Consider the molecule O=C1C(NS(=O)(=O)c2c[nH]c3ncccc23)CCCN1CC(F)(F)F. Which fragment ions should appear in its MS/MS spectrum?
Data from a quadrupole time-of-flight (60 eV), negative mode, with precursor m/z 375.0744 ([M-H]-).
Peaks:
117.0465:100 116.0383:14 115.0305:4 132.0331:3
Collision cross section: 169.8
